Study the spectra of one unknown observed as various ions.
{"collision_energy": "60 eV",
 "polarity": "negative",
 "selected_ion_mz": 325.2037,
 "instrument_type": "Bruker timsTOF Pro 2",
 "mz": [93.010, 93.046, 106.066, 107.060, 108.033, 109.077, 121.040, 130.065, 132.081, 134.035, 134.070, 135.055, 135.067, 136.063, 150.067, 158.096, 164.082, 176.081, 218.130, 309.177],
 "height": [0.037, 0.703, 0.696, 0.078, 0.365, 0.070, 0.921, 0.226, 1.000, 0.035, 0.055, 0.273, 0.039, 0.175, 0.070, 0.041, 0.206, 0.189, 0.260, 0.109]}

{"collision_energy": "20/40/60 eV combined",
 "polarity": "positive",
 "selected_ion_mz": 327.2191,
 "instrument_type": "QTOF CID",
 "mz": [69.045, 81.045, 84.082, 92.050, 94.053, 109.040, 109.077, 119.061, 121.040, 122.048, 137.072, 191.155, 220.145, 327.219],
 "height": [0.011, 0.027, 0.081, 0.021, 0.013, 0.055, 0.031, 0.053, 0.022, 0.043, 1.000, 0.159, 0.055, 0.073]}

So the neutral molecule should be 326.2110 from 325.2037 as [M-H]-, 326.2118 from 327.2191 as [M+H]+.
{"formula": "C19H26N4O", "fragments": "from the [M+H]+ precursor, 220.145 C12H18N3O+; 191.155 C12H19N2+; 137.072 C7H9N2O+; 119.061 C7H7N2+; 84.082 C5H10N+", "smiles": "c1(NC2CCN(C(=O)c3cn[nH]c3C(C)C)CC2)cccc(C)c1"}
